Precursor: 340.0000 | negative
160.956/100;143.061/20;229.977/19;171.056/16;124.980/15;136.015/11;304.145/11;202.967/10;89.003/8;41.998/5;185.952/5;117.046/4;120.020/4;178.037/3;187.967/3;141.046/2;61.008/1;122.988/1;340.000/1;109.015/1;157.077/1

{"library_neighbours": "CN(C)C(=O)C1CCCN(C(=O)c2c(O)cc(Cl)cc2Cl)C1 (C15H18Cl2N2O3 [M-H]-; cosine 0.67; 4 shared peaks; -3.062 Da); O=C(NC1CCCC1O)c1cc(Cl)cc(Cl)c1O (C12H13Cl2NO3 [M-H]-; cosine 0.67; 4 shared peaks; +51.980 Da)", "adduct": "[M-H]-", "neutral_mass": "341.0082", "formula": "C12H9Cl2N5O3", "fragments": "178.037 C6H4N5O2-, 160.956 C6H3Cl2O-, 124.980 C6H2ClO-, 89.003 C6HO-", "rdbe": "10", "smiles": "Clc1cc(Cl)ccc1OC(C)c1nc(-c2nonc2N)no1", "instrument": "Orbitrap ID-X, MSn scans merged into one pseudo-MS2", "collision_energy": "merged NCE 15/20/40/60"}
